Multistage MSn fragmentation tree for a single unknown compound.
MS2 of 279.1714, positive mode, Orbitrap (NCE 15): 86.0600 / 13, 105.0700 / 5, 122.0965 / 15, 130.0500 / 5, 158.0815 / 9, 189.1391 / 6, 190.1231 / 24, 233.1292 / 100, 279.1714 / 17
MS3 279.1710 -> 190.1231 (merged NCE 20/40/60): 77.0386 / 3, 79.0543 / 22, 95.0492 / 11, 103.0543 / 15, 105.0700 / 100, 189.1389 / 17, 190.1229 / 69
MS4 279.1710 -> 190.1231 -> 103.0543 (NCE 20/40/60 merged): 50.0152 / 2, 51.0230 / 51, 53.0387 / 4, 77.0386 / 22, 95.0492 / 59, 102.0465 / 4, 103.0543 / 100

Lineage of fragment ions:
C15H23N2O3+ -(C3H7NO2)-> C12H16NO+ -(C4H9NO)-> C8H7+
ADDUCT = [M+H]+
FORMULA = C15H22N2O3
CLASS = Carboxylic acids and derivatives / Amino acids, peptides, and analogues
NAME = santacruzamate A
SMILES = C(CNC(=O)CCCNC(=O)OCC)c1ccccc1
